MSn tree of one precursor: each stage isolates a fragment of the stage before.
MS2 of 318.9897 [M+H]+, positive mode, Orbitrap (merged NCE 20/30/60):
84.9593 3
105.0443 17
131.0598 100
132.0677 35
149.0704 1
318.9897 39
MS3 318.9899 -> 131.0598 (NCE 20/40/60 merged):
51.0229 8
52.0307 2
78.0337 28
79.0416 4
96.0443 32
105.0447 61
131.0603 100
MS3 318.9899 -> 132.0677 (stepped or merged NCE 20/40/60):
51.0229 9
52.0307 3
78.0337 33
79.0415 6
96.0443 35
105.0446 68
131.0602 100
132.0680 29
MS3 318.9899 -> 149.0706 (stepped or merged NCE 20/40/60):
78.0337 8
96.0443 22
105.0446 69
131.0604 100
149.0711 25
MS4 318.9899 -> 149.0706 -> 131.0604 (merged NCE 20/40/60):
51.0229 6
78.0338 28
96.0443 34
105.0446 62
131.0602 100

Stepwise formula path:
C14H12BrN2S+ -(C6H5BrS)-> C8H7N2+
C14H12BrN2S+ -(C6H4BrS)-> C8H8N2+
1. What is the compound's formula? C14H11BrN2S
2. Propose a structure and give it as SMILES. Brc1ccc(SCc2cn3ccccc3n2)cc1
